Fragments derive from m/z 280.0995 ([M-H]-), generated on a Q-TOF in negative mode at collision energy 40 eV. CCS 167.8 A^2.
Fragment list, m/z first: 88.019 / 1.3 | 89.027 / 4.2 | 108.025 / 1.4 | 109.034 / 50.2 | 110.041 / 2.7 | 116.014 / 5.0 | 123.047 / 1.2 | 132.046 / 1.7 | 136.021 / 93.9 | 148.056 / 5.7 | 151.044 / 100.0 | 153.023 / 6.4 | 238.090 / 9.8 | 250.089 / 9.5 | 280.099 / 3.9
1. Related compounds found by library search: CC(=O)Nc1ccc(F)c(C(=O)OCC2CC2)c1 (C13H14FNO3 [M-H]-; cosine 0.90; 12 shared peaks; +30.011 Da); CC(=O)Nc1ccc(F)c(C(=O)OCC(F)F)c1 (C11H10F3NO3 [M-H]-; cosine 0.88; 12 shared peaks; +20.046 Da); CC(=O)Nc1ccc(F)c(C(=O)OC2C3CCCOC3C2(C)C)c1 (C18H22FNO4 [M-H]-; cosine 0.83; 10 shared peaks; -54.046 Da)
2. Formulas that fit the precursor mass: C14H16FNO4 (+1.6 ppm), C15H12FN5 (-3.2 ppm), C10H15N7OS (+3.2 ppm); 25 CHNOPSFCl formulas within 10 ppm
3. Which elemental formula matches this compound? C14H16FNO4
4. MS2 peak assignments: 151.044 C8H6FNO-; 136.021 C7H3FNO-; 109.034 C6H4FN-
5. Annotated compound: (3-methyloxetan-3-yl)methyl 5-acetamido-2-fluorobenzoate
6. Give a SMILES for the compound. CC(=O)Nc1ccc(F)c(C(=O)OCC2(C)COC2)c1
